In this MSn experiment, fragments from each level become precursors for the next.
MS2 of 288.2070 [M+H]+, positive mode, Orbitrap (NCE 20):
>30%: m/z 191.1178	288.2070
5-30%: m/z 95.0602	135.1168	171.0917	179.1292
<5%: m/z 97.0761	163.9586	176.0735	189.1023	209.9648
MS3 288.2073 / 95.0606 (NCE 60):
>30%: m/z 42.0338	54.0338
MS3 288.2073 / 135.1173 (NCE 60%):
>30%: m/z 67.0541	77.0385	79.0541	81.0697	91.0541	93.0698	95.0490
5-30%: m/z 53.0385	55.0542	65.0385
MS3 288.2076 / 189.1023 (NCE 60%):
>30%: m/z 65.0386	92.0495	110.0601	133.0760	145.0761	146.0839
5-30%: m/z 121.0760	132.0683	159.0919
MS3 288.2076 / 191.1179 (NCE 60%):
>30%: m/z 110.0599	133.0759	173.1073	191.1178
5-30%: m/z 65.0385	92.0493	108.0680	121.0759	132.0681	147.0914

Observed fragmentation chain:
C17H26N3O+, minus C12H19NO gives C5H7N2+
C17H26N3O+, minus C7H11N3O gives C10H15+
C17H26N3O+, minus C6H13N gives C11H13N2O+
C17H26N3O+, minus C6H11N gives C11H15N2O+
1. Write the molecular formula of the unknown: C17H25N3O
2. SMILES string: OC1CC2CN(CC3CCCC3)Cc3cccnc3N2C1
